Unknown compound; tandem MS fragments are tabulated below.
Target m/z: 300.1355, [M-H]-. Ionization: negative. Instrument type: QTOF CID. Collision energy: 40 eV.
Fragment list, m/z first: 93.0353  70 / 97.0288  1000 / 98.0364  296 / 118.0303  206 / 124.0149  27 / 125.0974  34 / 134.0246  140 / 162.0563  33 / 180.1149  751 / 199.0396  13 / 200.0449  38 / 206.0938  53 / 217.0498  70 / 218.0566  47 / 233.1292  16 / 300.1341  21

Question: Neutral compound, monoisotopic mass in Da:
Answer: 301.1426
Question: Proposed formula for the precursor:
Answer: C16H18N3O3-
Question: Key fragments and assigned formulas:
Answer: 218.0566 C10H8N3O3-, 217.0498 C10H7N3O3-, 206.0938 C10H12N3O2-, 200.0449 C10H6N3O2-, 180.1149 C9H14N3O-, 125.0974 C8H13O-, 98.0364 C3H4N3O-, 93.0353 C6H5O-
Question: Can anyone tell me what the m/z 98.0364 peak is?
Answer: C3H4N3O-
Question: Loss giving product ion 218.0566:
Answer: C6H10
Question: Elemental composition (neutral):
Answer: C16H19N3O3
Question: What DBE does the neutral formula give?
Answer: 9
Question: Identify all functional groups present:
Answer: amide, phenol, benzene ring
Question: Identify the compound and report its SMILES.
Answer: O=C(Cc1noc(-c2ccccc2O)n1)NC1CCCCC1
